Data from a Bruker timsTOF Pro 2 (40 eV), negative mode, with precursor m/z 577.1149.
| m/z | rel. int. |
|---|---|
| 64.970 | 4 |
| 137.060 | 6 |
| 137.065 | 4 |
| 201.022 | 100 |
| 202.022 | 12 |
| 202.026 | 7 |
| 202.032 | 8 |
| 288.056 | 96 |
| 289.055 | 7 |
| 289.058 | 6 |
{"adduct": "[2M-H]-", "formula": "C11H15NO6S", "fragments": "288.056 C11H14NO6S-, 201.022 C8H9O4S-, 137.060 C8H9O2-, 64.970 HO2S-", "smiles": "COc1cc(OC)cc(S(=O)(=O)N(C)CC(=O)O)c1"}
